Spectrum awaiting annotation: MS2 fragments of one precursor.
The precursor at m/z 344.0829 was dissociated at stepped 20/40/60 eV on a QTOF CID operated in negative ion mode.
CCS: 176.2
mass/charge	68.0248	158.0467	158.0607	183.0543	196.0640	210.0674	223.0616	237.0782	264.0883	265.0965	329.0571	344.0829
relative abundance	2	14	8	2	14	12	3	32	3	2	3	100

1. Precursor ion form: [M-H]-
2. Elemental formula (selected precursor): C15H14N5O3S-
3. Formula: C15H15N5O3S
4. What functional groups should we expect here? methoxy; aniline nitrogen; sulfonamide; benzene ring; pyridine
5. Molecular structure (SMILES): c1ccnc(-n2cncn2)c1NS(=O)(=O)c1ccc(OC)cc1C
